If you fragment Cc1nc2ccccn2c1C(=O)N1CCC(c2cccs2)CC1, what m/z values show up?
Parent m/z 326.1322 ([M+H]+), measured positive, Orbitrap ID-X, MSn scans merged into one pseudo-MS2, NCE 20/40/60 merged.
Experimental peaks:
30-100% | 51.0229 78.0337 96.0443 131.0602 326.1319
5-30% | 119.0602 159.0551 161.0708
